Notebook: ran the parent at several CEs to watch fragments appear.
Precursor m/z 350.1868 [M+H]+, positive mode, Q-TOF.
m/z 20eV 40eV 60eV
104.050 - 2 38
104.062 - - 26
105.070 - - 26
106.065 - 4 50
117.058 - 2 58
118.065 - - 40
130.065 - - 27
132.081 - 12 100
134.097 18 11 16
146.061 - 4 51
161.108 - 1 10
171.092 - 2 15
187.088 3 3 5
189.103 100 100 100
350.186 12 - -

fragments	189.103 C11H13N2O+, 171.092 C11H11N2+, 161.108 C10H13N2+, 146.061 C9H8NO+, 134.097 C9H12N+, 132.081 C9H10N+, 130.065 C9H8N+, 118.065 C8H8N+
formula	C21H23N3O2
smiles	CN1CCc2ccc(NCC(=O)N3CCCc4ccccc43)cc2C1=O
